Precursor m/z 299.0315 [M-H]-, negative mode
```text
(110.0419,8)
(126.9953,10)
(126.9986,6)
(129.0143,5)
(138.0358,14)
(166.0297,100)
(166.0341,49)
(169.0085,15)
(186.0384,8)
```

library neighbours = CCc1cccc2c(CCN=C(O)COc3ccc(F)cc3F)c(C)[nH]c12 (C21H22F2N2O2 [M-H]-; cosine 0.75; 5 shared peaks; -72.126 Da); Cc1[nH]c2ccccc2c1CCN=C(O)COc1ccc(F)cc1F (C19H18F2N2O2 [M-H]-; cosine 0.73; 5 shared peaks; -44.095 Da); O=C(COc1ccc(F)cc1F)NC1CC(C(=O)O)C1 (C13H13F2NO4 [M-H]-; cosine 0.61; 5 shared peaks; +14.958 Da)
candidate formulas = C15H12N2OS2 (-1.1 ppm), C12H10F2N2O3S (+2.5 ppm), C10H12F4N2S2 (+3.2 ppm), C15H6F6 (+4.7 ppm), C7H14ClF4N2O2P (-9.9 ppm); 71 CHNOPSFCl formulas within 10 ppm
formula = C12H10F2N2O3S
name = 2-(2,4-difluorophenoxy)-N-[(2-oxo-2,3-dihydro-1,3-thiazol-4-yl)methyl]acetamide
smiles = O=C(COc1ccc(F)cc1F)NCc1csc(=O)[nH]1
instrument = Bruker timsTOF Pro 2
collision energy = 20 eV
ccs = 159.6
